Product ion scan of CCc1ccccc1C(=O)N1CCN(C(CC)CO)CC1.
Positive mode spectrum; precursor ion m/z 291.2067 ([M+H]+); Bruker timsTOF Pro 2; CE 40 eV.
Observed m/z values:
strong (>30%): 105.070 [C8H9+] 133.065 [C9H9O+]
medium (5-30%): 77.038 [C6H5+] 79.054 [C6H7+] 91.055 [C7H7+] 103.055 [C8H7+] 115.055 [C9H7+]
Ion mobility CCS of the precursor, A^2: 174.6
